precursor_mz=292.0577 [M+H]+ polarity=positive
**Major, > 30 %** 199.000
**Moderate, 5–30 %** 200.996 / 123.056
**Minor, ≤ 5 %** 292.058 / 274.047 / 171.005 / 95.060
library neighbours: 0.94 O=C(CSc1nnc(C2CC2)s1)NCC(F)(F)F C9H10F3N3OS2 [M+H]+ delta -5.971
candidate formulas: C13H13N3OS2 (+1.4 ppm), C12H15ClFNO2S (+2.8 ppm), C12H9F4NO3 (-4.9 ppm), C8H13F4N3S2 (+5.9 ppm), C8H11FN5O4P (-9.8 ppm); 54 CHNOPSFCl formulas within 10 ppm
formula: C13H13N3OS2
precursor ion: C13H14N3OS2+
fragments: 199.000 C7H7N2OS2+
smiles: O=C(CSc1nnc(C2CC2)s1)Nc1ccccc1
instrument: Bruker timsTOF Pro 2
collision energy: 20 eV
ccs: 165.2
